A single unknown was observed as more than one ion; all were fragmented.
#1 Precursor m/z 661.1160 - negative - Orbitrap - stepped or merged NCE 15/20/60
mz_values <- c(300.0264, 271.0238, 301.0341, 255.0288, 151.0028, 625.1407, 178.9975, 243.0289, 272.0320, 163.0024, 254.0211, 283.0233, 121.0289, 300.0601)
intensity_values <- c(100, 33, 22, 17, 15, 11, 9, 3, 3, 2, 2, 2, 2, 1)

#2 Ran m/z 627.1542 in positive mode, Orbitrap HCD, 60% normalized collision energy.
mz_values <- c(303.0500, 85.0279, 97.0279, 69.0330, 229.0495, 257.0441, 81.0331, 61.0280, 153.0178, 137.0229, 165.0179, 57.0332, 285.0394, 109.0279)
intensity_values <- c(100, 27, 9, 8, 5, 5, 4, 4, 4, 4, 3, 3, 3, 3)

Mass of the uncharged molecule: 626.1466 from 661.1160 as [M+Cl]-; 626.1469 from 627.1542 as [M+H]+.
{"formula": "C27H30O17", "fragments": "from the [M+H]+ precursor, 303.0500 C15H11O7+; 257.0441 C14H9O5+; 97.0279 C5H5O2+; 85.0279 C4H5O2+; 69.0330 C4H5O+", "np_class": "Shikimates and Phenylpropanoids > Flavonoids", "name": "Quercetin 3-gentiobioside", "smiles": "O=c1c(OC2OC(COC3OC(CO)C(O)C(O)C3O)C(O)C(O)C2O)c(-c2ccc(O)c(O)c2)oc2cc(O)cc(O)c12"}
